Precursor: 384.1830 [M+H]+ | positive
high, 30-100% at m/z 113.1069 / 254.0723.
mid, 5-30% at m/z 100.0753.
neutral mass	383.1758
formula	C20H22FN5O2
fragments	254.0723 C14H9FN3O+; 113.1069 C6H13N2+; 100.0753 C5H10NO+
rdbe	12
groups	amide; benzene ring; pyrazole; aryl fluoride
smiles	CNC(=O)CCCN(C)C(=O)c1cnn(-c2ccccc2F)c1-n1cccc1
instrument	Orbitrap ID-X
collision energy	NCE 20%
